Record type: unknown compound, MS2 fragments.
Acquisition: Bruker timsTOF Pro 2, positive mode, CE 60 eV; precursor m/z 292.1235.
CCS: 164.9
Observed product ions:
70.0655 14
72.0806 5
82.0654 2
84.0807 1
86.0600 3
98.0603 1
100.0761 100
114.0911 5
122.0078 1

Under [M+H]+, neutral M equals 292.1235 - 1.0073 = 291.1162 Da.
Elemental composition C13H17N5OS (+2.9 ppm, RDBE 8), picked from 26 formulas within 10 ppm.
Working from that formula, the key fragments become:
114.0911 C6H12NO+, loss of C7H6N4S
100.0761 C5H10NO+, loss of C8H8N4S; methylene-morpholinium
86.0600 C4H8NO+, loss of C9H10N4S
72.0806 C4H10N+, loss of C9H8N4OS
70.0655 C4H8N+, loss of C9H10N4OS
Spectrum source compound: n1nc(SCCN2CCOCC2)n(-c2ccccc2)n1, C13H17N5OS.
